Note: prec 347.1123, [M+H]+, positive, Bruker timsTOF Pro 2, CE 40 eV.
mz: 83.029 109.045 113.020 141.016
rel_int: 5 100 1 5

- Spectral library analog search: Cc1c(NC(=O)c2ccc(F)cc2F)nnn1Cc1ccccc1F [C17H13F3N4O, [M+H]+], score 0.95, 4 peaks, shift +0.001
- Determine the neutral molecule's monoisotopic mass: 346.1041
- Formula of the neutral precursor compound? C17H13F3N4O
- Can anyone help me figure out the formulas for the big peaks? 141.016 C7H3F2O+, 109.045 C7H6F+
- Annotation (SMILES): Cc1c(NC(=O)c2cc(F)cc(F)c2)nnn1Cc1ccccc1F
- Name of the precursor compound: 3,5-difluoro-N-{1-[(2-fluorophenyl)methyl]-5-methyl-1H-1,2,3-triazol-4-yl}benzamide
